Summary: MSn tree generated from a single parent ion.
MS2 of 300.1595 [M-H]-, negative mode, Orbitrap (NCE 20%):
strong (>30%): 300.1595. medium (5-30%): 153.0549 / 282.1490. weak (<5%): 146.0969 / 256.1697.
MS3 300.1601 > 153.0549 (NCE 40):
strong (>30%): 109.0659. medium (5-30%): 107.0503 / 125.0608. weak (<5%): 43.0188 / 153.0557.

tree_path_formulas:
C18H22NO3- -(C10H13N)-> C8H9O3-
1. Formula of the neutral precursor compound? C18H23NO3
2. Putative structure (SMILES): O=C(O)C1CCCCC1C(=O)Nc1ccc2c(c1)CCCC2
